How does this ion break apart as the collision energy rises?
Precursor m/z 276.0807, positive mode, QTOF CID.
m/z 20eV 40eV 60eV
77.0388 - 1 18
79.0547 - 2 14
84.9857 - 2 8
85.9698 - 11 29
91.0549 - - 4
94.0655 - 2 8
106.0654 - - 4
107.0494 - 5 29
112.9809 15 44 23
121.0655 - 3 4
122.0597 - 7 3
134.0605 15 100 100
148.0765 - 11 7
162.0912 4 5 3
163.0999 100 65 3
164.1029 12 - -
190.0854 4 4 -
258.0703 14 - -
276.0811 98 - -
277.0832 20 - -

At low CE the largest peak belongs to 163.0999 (C10H13NO+); by high CE, 134.0605 (C8H8NO+) is largest.
Ion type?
[M+H]+
Give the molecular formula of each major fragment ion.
258.0703 C13H12N3OS+; 163.0999 C10H13NO+; 148.0765 C9H10NO+; 134.0605 C8H8NO+; 112.9809 C3HN2OS+; 107.0494 C7H7O+; 79.0547 C6H7+; 77.0388 C6H5+
Elemental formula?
C13H13N3O2S
Any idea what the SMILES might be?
Cc1ccc2c(c1)OC(C)CN2C(=O)c1cnsn1
